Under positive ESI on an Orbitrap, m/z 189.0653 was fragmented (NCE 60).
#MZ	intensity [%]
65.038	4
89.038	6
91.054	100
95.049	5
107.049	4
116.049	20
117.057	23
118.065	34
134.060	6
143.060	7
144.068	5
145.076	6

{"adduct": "[M+H]+", "fragments": "145.076 C9H9N2+, 143.060 C9H7N2+, 89.038 C7H5+", "neutral_losses": "CO2 (carbon dioxide) to 145.076; CH2O2 (formic acid (or H2O + CO)) to 143.060", "formula": "C10H8N2O2", "rdbe": "8", "groups": "carboxylic acid; benzene ring; imidazole", "smiles": "O=C(O)c1ccc(-c2cnc[nH]2)cc1", "name": "4-(1H-Imidazol-4-yl)benzoic Acid"}
